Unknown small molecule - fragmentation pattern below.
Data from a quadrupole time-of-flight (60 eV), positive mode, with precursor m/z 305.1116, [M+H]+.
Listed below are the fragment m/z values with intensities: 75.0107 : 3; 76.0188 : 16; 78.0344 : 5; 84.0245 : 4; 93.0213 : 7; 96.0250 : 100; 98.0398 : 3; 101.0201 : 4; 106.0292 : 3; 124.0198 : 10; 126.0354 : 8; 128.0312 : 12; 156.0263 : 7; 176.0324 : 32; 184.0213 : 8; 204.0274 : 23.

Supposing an [M+H]+ ion, M works out to 305.1116 - 1.0073 = 304.1043 Da.
Elemental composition C13H15F3N2O3 (+2.8 ppm, RDBE 6), picked from 47 formulas within 10 ppm.
Reading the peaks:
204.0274 C8H5F3NO2+, loss of C5H11NO
176.0324 C7H5F3NO+, loss of C6H11NO2
93.0213 C5H3NO+, loss of C8H13F3NO2
Which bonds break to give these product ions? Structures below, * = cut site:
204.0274 *C(=O)c1cccnc1OCC(F)(F)F
176.0324 *c1cccnc1OCC(F)(F)F
93.0213 *Oc1ncccc1*
Compound: O=C(NCC1CCOC1)c1cccnc1OCC(F)(F)F; Formula: C13H15F3N2O3
Note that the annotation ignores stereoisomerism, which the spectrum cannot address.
